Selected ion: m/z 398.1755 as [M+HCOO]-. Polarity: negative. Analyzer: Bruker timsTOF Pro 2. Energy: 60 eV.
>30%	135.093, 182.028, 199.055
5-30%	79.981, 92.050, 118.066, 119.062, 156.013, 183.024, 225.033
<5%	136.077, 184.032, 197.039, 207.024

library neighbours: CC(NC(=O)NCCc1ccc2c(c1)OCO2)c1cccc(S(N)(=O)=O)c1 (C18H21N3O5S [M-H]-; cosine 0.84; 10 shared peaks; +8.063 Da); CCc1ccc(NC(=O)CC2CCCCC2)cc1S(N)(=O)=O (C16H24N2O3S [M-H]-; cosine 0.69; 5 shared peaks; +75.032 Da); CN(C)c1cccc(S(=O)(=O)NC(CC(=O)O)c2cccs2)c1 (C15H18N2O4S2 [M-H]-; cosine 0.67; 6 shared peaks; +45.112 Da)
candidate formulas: C17H27N3O3S (0.0 ppm), C15H32NO4PS (-4.7 ppm), C22H24FNO2 (-5.1 ppm), C11H25FN7O3P (+9.2 ppm); 43 CHNOPSFCl formulas within 10 ppm
formula: C17H27N3O3S
smiles: c1(C(C)NC(=O)NC2CCCCCCC2)cccc(S(N)(=O)=O)c1
